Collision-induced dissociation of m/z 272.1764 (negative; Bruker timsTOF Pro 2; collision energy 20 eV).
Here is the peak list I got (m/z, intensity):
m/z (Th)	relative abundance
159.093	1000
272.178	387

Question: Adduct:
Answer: [M-H]-
Question: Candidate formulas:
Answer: C16H23N3O (-1.6 ppm), C11H23F4N3 (+3.2 ppm), C9H20FN9 (+4.1 ppm), C13H24FN3O2 (-5.8 ppm), C14H28NO2P (-7.6 ppm); 6 CHNOPSFCl formulas within 10 ppm
Question: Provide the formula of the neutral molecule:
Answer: C16H23N3O
Question: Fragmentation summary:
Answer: 159.093 C10H11N2-
Question: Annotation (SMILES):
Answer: Cc1cc2ncn(CC(=O)NC(C)C(C)C)c2cc1C
